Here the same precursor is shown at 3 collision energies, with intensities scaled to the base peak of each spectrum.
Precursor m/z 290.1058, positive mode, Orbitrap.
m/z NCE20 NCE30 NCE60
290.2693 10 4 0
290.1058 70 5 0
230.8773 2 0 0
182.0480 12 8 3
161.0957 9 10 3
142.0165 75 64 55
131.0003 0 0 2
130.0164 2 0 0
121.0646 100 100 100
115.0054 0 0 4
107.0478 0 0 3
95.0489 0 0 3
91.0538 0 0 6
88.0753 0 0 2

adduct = [M+H-H2O]+
formula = C15H18ClN3O2
smiles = COc1ccc(CC(C)(O)CNc2ncc(Cl)cn2)cc1
name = 1-[(5-Chloropyrimidin-2-yl)amino]-3-(4-methoxyphenyl)-2-methylpropan-2-ol
